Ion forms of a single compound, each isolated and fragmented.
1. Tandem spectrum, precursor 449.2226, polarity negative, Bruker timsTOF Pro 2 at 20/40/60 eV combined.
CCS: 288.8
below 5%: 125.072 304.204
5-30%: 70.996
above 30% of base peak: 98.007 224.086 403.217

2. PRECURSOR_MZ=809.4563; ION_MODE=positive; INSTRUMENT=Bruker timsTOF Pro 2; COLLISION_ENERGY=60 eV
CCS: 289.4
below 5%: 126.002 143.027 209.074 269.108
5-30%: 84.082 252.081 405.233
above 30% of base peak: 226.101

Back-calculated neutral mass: 404.2244 from 449.2226 as [M+HCOO]-, 404.2245 from 809.4563 as [2M+H]+.
FORMULA	C21H32N4O2S
FRAGMENTS	from the [2M+H]+ precursor, 226.101 C10H16N3OS+, 126.002 C5H4NOS+, 84.082 C5H10N+
SMILES	Cc1ncsc1C(=O)NC1CCN(C(=O)NC2CCC3CCCCC3C2)CC1
